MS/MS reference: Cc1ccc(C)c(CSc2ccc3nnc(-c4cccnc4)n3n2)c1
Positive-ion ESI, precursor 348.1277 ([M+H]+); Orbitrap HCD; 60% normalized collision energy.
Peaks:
peaks:
- [44.979, 0.352]
- [79.042, 0.124]
- [105.045, 1.000]
- [105.070, 0.246]
- [107.086, 0.247]
- [119.086, 0.424]
- [123.014, 0.765]
- [130.066, 0.131]
- [143.074, 0.117]
- [144.081, 0.129]
- [151.058, 0.216]
- [170.072, 0.197]
- [198.078, 0.530]
- [201.036, 0.130]
- [228.036, 0.139]
- [229.043, 0.288]
